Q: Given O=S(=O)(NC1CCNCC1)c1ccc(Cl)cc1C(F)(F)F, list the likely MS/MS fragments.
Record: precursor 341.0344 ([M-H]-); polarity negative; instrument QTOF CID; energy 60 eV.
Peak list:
strong (>30%): 178.989
medium (5-30%): 63.963 143.010 152.050 188.026 193.998
weak (<5%): 68.996 92.996 174.963 184.038 193.003 194.983 201.022
